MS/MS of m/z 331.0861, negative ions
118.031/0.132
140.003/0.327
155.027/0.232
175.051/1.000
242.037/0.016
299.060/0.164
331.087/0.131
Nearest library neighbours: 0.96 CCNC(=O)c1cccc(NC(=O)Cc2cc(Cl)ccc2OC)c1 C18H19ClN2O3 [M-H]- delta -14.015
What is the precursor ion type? [M-H]-
Top-ranked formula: C17H17ClN2O3
Main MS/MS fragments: 175.051 C9H7N2O2-; 155.027 C8H8ClO-; 140.003 C7H5ClO-
Moieties: amide, methoxy, benzene ring, aryl chloride
What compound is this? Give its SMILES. CNC(=O)c1cccc(NC(=O)Cc2cc(Cl)ccc2OC)c1
MS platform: Bruker timsTOF Pro 2
CE: 20 eV
Collision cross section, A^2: 182.3
